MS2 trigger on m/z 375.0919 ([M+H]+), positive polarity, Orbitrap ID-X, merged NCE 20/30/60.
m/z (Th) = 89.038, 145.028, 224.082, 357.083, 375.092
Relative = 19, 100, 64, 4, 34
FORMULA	C20H14N4O2S
PRECURSOR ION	C20H15N4O2S+
SMILES	n1(-c2nc3ccccc3s2)nc(C)cc1NC(=O)c1cc2ccccc2o1
